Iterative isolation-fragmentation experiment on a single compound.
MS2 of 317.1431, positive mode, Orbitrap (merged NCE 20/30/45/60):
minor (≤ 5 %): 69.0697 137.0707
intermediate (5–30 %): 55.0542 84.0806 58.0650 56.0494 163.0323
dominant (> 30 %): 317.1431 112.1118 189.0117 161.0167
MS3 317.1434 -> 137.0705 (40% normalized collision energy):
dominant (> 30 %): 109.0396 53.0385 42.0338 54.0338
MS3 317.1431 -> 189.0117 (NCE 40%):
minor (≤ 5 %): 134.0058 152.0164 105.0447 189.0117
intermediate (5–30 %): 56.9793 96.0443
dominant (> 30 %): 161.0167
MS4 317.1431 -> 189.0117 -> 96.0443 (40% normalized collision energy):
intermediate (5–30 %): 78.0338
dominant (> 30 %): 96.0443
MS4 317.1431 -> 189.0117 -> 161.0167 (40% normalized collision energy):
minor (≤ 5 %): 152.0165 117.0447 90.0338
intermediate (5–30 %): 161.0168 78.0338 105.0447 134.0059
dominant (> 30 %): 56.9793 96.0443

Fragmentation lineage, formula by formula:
C16H21N4OS+ -(C9H12N2S)-> C7H9N2O+
C16H21N4OS+ -(C7H16N2)-> C9H5N2OS+ -(CO)-> C8H5N2S+
{"adduct": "[M+H]+", "formula": "C16H20N4OS", "smiles": "CCN1CCC(NC(=O)c2cnc(-c3ccccn3)s2)CC1"}
